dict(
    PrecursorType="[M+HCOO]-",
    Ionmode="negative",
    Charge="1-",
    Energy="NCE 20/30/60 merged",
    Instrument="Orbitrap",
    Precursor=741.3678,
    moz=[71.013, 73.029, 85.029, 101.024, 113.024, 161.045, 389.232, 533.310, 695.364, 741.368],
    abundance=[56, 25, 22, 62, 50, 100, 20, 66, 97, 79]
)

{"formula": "C36H56O13", "precursor_ion": "C37H57O15-", "neutral_losses": "CH2O2 (formic acid from the adduct) to 695.364", "np_class": "Terpenoids > Steroids > Cardenolides", "smiles": "COC1CC(OC2CCC3(C)C4CCC5(C)C(C6=CC(=O)OC6)CCC5(O)C4CCC3(O)C2)OC(C)C1OC1OC(CO)C(O)C(O)C1O", "name": "Periplocin", "main_genus": "Periploca"}
